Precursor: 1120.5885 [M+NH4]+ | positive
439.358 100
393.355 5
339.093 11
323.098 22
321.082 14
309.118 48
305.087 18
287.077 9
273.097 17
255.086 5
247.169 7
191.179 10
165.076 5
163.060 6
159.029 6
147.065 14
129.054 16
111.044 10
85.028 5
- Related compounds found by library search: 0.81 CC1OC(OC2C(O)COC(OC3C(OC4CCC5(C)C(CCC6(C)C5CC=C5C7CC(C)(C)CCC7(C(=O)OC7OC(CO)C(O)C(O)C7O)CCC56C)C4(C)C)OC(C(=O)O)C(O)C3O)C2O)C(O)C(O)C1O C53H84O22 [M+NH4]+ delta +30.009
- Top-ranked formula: C54H86O23
- PRECURSOR_FORMULA: C54H90NO23+
- Chemical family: Lipids and lipid-like molecules > Prenol lipids > Terpene glycosides
- Tentative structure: CC1OC(OC2C(C(=O)O)OC(OC3CCC4(C)C(CCC5(C)C4CC=C4C6CC(C)(C)CCC6(C(=O)OC6OC(CO)C(O)C(O)C6O)CCC45C)C3(C)C)C(OC3OC(CO)C(O)C(O)C3O)C2O)C(O)C(O)C1O
- Name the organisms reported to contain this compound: Schefflera arboricola
- Instrument: Orbitrap ID-X
- Which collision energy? NCE 15%
